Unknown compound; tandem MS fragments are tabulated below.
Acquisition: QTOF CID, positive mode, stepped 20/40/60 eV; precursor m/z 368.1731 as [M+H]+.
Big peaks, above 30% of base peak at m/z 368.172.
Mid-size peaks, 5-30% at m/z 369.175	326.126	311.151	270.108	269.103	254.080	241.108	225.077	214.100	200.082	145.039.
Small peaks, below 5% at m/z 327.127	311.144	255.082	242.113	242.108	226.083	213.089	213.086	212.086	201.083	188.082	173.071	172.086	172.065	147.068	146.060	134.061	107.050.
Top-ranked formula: C19H21N5O3
Structure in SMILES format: Cc1cn2c3c(=O)n(C)c(=O)n(C)c3nc2n1-c1cccc(OC(C)C)c1
